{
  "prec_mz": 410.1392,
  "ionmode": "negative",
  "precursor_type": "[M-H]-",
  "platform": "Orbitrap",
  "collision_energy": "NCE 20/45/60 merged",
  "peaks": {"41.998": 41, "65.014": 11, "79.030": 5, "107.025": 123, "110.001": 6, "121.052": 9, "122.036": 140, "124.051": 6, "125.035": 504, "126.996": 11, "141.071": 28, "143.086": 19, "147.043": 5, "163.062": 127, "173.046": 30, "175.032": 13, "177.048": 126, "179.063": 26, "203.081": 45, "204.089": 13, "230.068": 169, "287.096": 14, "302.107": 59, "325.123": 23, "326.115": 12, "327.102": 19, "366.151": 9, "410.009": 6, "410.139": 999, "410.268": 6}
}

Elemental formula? C21H22ClN5O2. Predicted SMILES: c1(NC(=O)C2(c3ccc(Cl)cc3)CCCC2)cc(C)nn1-c1nc(=O)cc(C)[nH]1.
